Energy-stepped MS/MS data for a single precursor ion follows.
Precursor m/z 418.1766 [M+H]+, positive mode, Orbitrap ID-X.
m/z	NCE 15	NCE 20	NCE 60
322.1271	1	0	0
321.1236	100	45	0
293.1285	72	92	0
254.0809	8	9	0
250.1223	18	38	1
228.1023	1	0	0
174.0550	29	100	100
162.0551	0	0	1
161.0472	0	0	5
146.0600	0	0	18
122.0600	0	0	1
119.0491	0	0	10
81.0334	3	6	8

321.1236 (C19H17N2O3+) is most intense at low collision energy but is overtaken by 174.0550 (C10H8NO2+) at high collision energy.
Identify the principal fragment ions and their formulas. 321.1236 C19H17N2O3+, 293.1285 C18H17N2O2+, 174.0550 C10H8NO2+, 146.0600 C9H8NO+
Formula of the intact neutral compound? C24H23N3O4
Write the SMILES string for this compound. COc1ccc2cc(C(=O)NC(Cc3ccccc3)C(=O)NCc3ccco3)[nH]c2c1
